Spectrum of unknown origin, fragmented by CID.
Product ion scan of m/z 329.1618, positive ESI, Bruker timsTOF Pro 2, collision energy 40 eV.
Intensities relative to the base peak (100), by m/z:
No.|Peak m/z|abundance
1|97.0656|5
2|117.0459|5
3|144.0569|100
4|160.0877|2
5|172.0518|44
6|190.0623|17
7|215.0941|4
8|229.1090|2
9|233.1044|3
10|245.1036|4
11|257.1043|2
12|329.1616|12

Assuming [M+H]+, subtracting the adduct gives 329.1618 - 1.0073 = 328.1545 Da for the neutral.
Candidates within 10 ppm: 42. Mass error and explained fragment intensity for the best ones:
C15H25N2O4P -2.0 ppm, 100%
C16H25ClN2O3 -2.6 ppm, 100%
C17H20N4O3 +3.0 ppm, 100%
C11H21N8O2P +6.1 ppm, 100%
C10H17FN10O2 +7.7 ppm, 100%
Parsimony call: C17H20N4O3 (+3.0 ppm, RDBE 10) beats C15H25N2O4P, which covers the fragments equally but needs more heteroatom kinds.
Working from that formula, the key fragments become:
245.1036 C12H13N4O2+, loss of C5H8O
172.0518 C9H6N3O+, loss of C8H15NO2
144.0569 C8H6N3+, loss of C9H15NO3
117.0459 C7H5N2+, loss of C10H16N2O3
97.0656 C6H9O+, loss of C11H12N4O2
Hence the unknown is O=C(c1ccnc(-c2ncc[nH]2)c1)N1CCOC(C2CCCO2)C1, corresponding to C17H20N4O3.
